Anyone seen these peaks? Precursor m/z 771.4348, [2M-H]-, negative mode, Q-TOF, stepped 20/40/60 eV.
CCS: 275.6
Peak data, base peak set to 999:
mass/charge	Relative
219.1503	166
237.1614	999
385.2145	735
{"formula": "C22H30N2O4", "fragments": "385.2145 C22H29N2O4-; 237.1614 C13H21N2O2-; 219.1503 C13H19N2O-", "smiles": "O=C(NCC(C(=O)O)c1ccccc1)C1CCC(NC(=O)C2CCCC2)CC1"}
